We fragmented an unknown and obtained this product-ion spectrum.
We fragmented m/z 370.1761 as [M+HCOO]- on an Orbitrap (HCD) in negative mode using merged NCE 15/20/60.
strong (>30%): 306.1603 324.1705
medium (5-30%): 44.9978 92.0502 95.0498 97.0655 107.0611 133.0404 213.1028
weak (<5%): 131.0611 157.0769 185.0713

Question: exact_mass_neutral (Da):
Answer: 325.1790
Question: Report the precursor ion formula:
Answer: C20H24N3O4-
Question: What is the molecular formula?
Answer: C19H23N3O2
Question: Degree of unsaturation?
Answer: 10
Question: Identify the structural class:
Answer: Anilides
Question: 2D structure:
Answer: Nc1ccccc1NC(=O)CCCCCC(=O)Nc1ccccc1
